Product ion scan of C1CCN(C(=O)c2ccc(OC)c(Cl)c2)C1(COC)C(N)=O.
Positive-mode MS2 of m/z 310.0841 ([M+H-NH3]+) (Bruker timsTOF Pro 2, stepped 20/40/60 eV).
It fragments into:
- STRONG: 169.0057 [C8H6ClO2+],167.0821,125.0351
- MEDIUM: 125.9874 [C6H3ClO+],110.9999 [C6H4Cl+],98.0978 [C6H12N+],141.0111 [C7H6ClO+],77.0390 [C6H5+],224.1041
- WEAK: 282.0903 [C14H17ClNO3+]
